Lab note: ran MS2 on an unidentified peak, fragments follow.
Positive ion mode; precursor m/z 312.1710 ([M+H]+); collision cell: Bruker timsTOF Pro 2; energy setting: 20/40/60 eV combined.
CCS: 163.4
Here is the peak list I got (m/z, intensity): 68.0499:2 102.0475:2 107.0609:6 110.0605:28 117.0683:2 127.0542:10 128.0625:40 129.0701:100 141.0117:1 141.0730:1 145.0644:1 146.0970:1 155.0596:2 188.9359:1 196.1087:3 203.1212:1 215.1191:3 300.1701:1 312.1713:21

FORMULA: C18H21N3O2
SMILES: Cc1noc(C)c1CN(C)C(=O)NC1C2Cc3ccccc3C21
